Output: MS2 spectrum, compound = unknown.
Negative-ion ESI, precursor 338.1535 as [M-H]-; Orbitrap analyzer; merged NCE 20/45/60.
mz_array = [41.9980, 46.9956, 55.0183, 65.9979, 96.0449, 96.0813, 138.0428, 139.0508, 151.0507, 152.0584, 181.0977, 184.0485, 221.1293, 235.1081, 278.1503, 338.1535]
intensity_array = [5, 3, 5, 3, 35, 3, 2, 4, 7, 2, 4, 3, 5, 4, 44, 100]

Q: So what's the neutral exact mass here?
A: 339.1617
Q: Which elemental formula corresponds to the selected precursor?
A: C16H24N3O3S-
Q: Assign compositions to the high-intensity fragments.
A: 278.1503 C14H20N3O3-; 221.1293 C12H17N2O2-; 151.0507 C7H7N2O2-; 96.0449 C5H6NO-; 41.9980 CNO-
Q: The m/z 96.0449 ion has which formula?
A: C5H6NO-
Q: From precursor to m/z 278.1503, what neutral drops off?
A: C2H4S
Q: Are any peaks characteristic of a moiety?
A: 41.9980 = cyanate
Q: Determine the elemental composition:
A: C16H25N3O3S
Q: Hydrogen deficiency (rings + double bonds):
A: 6
Q: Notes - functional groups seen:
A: amide; tertiary amine; thioether
Q: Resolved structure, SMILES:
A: c1(C(=O)NCC2(N3CCSCC3)CCOCC2)c(C)noc1C
